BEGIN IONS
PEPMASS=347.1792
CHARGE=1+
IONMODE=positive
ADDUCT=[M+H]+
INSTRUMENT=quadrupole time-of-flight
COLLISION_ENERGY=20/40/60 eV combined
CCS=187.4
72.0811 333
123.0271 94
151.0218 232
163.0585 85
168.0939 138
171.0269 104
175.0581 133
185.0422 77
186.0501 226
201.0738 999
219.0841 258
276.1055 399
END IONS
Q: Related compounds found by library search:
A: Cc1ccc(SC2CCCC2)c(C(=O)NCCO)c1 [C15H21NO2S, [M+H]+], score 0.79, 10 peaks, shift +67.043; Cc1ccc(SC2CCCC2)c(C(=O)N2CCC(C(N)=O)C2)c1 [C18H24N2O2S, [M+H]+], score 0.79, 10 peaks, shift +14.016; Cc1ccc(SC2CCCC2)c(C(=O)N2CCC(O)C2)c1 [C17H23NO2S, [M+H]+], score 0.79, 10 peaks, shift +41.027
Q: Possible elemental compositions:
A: C19H26N2O2S (+1.2 ppm), C16H27FN2O3S (-2.1 ppm), C19H23FN2O3 (+7.7 ppm), C17H25F3N2S (+8.3 ppm), C15H22N8S (+9.0 ppm); 57 CHNOPSFCl formulas within 10 ppm
Q: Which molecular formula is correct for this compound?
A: C19H26N2O2S
Q: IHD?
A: 8
Q: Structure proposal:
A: Cc1ccc(SC2CCCC2)c(C(=O)NCC(=O)N2CCCC2)c1
